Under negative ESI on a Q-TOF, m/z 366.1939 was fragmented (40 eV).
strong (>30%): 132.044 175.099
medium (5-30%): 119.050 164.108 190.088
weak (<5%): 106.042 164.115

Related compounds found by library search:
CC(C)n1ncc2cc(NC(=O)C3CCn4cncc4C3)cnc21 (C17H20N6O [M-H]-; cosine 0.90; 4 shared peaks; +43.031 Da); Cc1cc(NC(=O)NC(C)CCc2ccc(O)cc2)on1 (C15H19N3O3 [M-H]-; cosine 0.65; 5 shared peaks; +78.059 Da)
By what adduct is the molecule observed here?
[M-H]-
Molecular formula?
C20H25N5O2
SMILES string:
CC(CCc1ccc(O)cc1)NC(=O)Nc1cnc2c(cnn2C(C)C)c1
